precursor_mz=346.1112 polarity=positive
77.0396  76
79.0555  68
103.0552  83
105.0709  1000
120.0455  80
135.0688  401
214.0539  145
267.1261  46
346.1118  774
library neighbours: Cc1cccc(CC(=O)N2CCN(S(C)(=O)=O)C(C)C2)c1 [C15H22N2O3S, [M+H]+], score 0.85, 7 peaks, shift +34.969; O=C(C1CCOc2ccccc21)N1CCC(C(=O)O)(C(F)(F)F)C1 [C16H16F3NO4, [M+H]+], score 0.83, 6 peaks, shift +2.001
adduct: [M+H]+
neutral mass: 345.1035
candidate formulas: C8H15ClF3N9O (-0.3 ppm), C18H19NO4S (+1.3 ppm), C11H13F6N5O (+4.3 ppm), C9H24N5O3PS2 (-5.5 ppm); 75 CHNOPSFCl formulas within 10 ppm
formula: C18H19NO4S
smiles: CC(C(=O)N1CCOc2ccc(S(C)(=O)=O)cc21)c1ccccc1
instrument: Bruker timsTOF Pro 2
collision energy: stepped 20/40/60 eV
ccs: 183.7
